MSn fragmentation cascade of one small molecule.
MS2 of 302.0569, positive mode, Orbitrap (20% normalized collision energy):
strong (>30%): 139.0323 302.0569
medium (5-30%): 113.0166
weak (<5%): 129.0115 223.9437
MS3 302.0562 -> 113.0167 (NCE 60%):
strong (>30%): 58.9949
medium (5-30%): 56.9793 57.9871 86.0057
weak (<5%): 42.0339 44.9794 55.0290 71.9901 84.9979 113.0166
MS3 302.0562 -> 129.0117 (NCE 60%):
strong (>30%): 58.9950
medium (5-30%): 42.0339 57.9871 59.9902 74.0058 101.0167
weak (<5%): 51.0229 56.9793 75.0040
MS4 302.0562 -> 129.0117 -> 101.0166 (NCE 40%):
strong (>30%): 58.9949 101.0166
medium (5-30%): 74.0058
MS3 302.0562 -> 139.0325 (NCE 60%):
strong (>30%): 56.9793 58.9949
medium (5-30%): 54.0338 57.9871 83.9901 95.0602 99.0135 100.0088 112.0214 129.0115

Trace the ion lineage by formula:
C12H11F3N3OS+ -(C8H6F3NO)-> C4H5N2S+
C12H11F3N3OS+ -(C6H4F3NO)-> C6H7N2S+
ADDUCT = [M+H]+
FORMULA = C12H10F3N3OS
SMILES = FC(F)(F)c1cc(OC2CN(c3nccs3)C2)ccn1
